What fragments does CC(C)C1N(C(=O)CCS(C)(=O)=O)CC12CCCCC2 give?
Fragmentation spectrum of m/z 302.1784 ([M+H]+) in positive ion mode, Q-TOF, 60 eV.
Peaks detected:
m/z | INTENSITY | label
----- | ----- | -----
67.055 | 0.08 | C5H7+
73.029 | 0.10 | 
77.039 | 0.12 | C6H5+
79.055 | 0.15 | C6H7+
81.070 | 0.26 | C6H9+
91.054 | 0.08 | C7H7+
93.071 | 0.20 | C7H9+
95.086 | 1.00 | C7H11+
109.101 | 0.04 | C8H13+
112.113 | 0.04 | C7H14N+
124.114 | 0.02 | C8H14N+
